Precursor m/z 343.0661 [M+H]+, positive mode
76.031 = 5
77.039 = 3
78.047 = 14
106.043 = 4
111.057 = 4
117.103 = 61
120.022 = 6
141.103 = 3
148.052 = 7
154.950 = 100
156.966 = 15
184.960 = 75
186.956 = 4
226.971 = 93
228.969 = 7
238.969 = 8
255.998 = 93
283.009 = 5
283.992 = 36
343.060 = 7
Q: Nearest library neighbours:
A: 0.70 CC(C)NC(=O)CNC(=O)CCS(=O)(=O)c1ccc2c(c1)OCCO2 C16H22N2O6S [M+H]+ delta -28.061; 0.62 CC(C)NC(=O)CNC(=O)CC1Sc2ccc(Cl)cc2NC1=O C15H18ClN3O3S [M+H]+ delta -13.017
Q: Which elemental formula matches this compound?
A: C14H19BrN2O3
Q: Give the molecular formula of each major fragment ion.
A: 255.998 C10H11BrNO2+; 226.971 C9H8BrO2+; 184.960 C7H6BrO+; 154.950 C6H4Br+; 117.103 C5H13N2O+
Q: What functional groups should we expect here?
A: amide, benzene ring, aryl bromide
Q: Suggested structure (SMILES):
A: CC(C)NC(=O)CNC(=O)CCOc1cccc(Br)c1
Q: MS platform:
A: Bruker timsTOF Pro 2
Q: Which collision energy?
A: stepped 20/40/60 eV
Q: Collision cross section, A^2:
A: 239.4
